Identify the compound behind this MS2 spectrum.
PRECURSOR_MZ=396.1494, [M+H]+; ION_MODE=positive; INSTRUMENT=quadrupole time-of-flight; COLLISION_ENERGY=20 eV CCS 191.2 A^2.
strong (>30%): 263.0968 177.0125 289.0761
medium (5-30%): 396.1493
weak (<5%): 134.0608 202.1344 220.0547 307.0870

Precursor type [M+H]+; M(neutral) = 396.1494 - 1.0073 = 395.1421 Da.
Candidate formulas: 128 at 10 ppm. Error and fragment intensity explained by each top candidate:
C14H20F3N5O5 +1.2 ppm, 100%
C20H21N5O2S +1.3 ppm, 100%
C11H21F4N5O6 -1.7 ppm, 100%
No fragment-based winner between C20H21N5O2S and C14H20F3N5O5; C20H21N5O2S is assigned (+1.3 ppm, RDBE 13).
Fragment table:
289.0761 C13H13N4O2S+, loss of C7H9N
263.0968 C12H15N4OS+, loss of C8H7NO
177.0125 C8H5N2OS+, loss of C12H17N3O
134.0608 C8H8NO+, loss of C12H14N4OS
Conclusion: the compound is c1ccc(C)cc1NC(=O)N1CCN(C(=O)c2cnc3snc(C)c3c2)CC1, formula C20H21N5O2S.
